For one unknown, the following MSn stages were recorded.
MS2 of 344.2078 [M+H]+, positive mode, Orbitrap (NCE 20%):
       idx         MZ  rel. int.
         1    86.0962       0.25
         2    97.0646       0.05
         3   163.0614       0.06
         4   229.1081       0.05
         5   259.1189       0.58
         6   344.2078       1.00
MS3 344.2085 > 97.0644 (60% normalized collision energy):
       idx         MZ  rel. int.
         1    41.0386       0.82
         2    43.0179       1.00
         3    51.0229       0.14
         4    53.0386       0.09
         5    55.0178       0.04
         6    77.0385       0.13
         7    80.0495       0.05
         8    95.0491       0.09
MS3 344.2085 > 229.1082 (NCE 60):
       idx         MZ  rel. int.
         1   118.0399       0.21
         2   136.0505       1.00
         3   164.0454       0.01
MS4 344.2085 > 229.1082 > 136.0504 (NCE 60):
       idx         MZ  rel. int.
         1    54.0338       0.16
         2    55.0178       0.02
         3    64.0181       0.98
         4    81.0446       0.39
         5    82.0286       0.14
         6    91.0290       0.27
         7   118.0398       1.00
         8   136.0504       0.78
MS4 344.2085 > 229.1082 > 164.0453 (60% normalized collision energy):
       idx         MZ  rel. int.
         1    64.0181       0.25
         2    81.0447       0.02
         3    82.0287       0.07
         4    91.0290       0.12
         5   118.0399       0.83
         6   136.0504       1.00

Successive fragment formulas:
C18H26N5O2+ -(C12H17N5O)-> C6H9O+
C18H26N5O2+ -(C6H13NO)-> C12H13N4O+
Give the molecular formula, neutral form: C18H25N5O2. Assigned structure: O=C(NCC1(N2CCCCC2)CCOCC1)c1ccc2[nH]cnc2n1.
